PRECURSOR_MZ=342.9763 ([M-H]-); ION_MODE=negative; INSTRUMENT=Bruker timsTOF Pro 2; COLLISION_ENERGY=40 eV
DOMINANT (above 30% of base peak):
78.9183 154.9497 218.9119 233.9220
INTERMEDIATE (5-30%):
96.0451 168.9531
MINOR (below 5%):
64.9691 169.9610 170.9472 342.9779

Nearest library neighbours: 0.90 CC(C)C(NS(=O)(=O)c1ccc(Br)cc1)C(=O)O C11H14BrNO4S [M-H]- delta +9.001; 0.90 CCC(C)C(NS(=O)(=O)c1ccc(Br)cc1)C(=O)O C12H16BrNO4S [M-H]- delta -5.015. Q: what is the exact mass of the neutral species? 343.9830. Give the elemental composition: C12H13BrN2O3S. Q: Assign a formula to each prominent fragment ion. 233.9220 C6H5BrNO2S-; 218.9119 C6H4BrO2S-; 154.9497 C6H4Br-; 96.0451 C5H6NO-; 78.9183 Br-; 64.9691 HO2S-. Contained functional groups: sulfonamide, benzene ring, aryl bromide. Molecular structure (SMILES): Cc1nc(C)c(CNS(=O)(=O)c2ccc(Br)cc2)o1.
